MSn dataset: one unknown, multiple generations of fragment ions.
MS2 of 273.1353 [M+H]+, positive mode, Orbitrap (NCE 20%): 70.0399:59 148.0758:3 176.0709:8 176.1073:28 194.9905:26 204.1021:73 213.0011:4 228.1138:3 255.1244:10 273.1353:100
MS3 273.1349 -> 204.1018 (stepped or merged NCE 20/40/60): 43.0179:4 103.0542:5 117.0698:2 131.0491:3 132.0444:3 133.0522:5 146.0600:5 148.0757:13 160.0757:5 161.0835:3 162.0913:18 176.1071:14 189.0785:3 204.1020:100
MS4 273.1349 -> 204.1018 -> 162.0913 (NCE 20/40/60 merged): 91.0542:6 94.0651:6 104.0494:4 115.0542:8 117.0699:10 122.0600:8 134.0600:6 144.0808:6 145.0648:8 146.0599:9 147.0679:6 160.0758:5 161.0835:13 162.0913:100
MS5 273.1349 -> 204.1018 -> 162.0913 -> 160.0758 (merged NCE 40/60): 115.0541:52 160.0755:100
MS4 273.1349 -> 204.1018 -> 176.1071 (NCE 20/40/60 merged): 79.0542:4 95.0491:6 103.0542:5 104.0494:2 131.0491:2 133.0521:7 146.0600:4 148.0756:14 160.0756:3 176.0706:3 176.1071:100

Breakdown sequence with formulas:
C14H17N4O2+ -(C2H3N3)-> C12H14NO2+ -(C2H2O)-> C10H12NO+ -(H2)-> C10H10NO+
C14H17N4O2+ -(C2H3N3)-> C12H14NO2+ -(CO)-> C11H14NO+
Question: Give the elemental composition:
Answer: C14H16N4O2
Question: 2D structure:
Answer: CC(C(=O)N1CCCc2cccc(O)c21)n1cncn1
